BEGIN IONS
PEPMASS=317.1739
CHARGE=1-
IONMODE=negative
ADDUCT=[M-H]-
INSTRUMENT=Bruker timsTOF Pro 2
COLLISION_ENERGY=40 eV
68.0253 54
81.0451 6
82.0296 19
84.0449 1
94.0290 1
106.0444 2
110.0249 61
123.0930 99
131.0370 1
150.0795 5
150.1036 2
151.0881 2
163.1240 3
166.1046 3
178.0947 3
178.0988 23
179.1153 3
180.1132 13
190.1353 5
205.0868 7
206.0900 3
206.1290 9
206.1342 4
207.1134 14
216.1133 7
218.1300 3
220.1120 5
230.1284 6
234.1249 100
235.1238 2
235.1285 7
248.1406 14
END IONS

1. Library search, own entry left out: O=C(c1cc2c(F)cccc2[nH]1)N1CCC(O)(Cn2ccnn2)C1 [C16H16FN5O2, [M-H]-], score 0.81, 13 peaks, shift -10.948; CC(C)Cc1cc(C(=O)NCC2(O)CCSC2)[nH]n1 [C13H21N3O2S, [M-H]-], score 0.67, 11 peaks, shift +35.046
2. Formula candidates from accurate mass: C15H22N6O2 (+2.4 ppm), C10H22F4N6O (+6.5 ppm), C12H26N6O2S (-8.2 ppm), C10H20F2N10 (-9.0 ppm), C15H24F6 (+9.3 ppm); 25 CHNOPSFCl formulas within 10 ppm
3. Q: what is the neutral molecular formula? C15H22N6O2
4. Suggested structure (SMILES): N1(C(=O)c2cc(C(C)(C)C)n[nH]2)CCC(O)(Cn2ccnn2)C1
